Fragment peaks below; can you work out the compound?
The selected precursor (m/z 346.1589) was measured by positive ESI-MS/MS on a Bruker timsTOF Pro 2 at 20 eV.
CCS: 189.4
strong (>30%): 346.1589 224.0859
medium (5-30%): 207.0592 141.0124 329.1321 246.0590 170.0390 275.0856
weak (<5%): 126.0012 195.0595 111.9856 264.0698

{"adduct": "[M+H]+", "neutral_mass": "345.1511", "precursor_ion": "C18H24N3O2S+", "fragments": "224.0859 C10H14N3OS+, 207.0592 C10H11N2OS+, 141.0124 C5H5N2OS+", "formula": "C18H23N3O2S", "rdbe": "9", "groups": "amide; primary amine; benzene ring; piperidine; thiazole", "smiles": "Cc1ccc(OC2CCN(C(=O)c3csc(CN)n3)CC2)cc1C", "name": "1-{4-[4-(3,4-dimethylphenoxy)piperidine-1-carbonyl]-1,3-thiazol-2-yl}methanamine"}
